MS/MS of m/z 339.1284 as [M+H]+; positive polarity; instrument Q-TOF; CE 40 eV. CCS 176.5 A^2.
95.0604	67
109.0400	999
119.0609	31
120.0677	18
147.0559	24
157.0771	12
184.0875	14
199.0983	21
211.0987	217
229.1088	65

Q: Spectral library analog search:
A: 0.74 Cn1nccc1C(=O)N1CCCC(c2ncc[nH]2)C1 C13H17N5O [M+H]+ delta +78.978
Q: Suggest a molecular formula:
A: C18H18N4OS
Q: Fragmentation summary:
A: 229.1088 C12H13N4O+, 211.0987 C12H11N4+, 109.0400 C5H5N2O+
Q: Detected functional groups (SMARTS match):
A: amide; aniline nitrogen; benzene ring; thiophene; pyrazole
Q: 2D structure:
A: Cn1nccc1C(=O)Nc1ccccc1N1CCc2sccc2C1
